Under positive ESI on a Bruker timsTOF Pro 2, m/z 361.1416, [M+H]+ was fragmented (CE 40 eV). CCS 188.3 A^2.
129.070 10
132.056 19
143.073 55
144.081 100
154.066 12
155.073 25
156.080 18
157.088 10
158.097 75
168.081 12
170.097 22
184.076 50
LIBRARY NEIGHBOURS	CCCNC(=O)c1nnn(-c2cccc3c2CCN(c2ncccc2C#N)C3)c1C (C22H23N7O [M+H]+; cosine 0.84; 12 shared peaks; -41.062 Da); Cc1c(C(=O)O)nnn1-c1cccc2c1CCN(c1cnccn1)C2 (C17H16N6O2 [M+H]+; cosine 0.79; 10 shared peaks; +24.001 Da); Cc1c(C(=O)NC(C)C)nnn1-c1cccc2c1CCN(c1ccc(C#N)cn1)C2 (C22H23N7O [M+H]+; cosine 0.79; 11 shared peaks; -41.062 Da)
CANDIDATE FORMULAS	C17H25ClO6 (+1.0 ppm), C19H16N6O2 (+2.4 ppm), C9H23ClFN8O2P (-3.0 ppm), C21H25ClOS (+7.9 ppm); 93 CHNOPSFCl formulas within 10 ppm
FORMULA	C19H16N6O2
GROUPS	carboxylic acid, nitrile, benzene ring, pyridine
SMILES	Cc1c(C(=O)O)nnn1-c1cccc2c1CCN(c1ncccc1C#N)C2
